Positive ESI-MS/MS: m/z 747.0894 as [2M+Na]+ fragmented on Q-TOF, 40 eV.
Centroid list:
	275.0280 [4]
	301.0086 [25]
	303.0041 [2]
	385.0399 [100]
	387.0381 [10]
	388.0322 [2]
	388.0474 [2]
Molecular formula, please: C15H14N4O3S2.
